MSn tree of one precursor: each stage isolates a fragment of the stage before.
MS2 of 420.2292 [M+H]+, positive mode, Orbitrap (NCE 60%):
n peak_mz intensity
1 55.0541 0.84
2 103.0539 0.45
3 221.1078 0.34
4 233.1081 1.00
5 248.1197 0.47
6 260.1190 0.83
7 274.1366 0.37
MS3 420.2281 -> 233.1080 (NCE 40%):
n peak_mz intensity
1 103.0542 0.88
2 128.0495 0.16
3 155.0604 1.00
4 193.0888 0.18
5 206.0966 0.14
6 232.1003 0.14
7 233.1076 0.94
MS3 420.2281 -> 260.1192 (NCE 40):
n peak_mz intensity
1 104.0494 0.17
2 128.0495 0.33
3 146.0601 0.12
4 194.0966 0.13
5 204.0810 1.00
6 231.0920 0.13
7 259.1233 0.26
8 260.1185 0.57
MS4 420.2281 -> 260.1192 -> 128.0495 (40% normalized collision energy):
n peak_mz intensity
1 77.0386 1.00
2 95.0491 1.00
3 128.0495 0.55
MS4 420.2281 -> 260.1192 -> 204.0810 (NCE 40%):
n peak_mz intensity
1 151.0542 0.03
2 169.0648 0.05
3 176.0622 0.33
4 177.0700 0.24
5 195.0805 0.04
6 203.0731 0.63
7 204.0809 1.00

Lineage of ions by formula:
C25H30N3O3+ -(C9H17NO3)-> C16H13N2+
C25H30N3O3+ -(C8H16O3)-> C17H14N3+ -(C2H4N2)-> C15H10N+
FORMULA: C25H29N3O3
SMILES: CC(C)N(CCCCOCC(=O)O)c1cnc(-c2ccccc2)c(-c2ccccc2)n1
